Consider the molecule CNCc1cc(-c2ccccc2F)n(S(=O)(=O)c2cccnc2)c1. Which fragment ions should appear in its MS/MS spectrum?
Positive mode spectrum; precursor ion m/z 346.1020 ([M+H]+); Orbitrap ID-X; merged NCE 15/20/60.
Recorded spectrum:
# Major, above 30% of base peak
78.0336 [C5H4N+]; 146.0526; 173.0636; 315.0600 [C16H12FN2O2S+]
# Moderate, 5-30%
96.0442; 172.0559 [C11H7FN+]; 188.0508
# Minor, below 5%
51.0228
